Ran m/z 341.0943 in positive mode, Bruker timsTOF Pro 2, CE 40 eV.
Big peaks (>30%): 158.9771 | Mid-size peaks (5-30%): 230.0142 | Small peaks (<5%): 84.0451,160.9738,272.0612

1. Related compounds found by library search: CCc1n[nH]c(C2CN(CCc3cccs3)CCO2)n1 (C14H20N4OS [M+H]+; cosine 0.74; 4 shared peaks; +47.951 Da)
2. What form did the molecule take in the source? [M+H]+
3. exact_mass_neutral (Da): 340.0858
4. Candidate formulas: C18H13FN2O4 (+3.2 ppm), C15H18Cl2N4O (+3.7 ppm), C11H16N8OS2 (-5.4 ppm), C11H10F2N8O3 (+7.7 ppm), C13H16N4O5S (+8.5 ppm); 98 CHNOPSFCl formulas within 10 ppm
5. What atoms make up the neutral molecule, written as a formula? C15H18Cl2N4O
6. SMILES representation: Clc1ccc(CN(C(=O)CCn2cncn2)C(C)C)cc1Cl
7. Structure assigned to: N-[(3,4-dichlorophenyl)methyl]-N-(propan-2-yl)-3-(1H-1,2,4-triazol-1-yl)propanamide
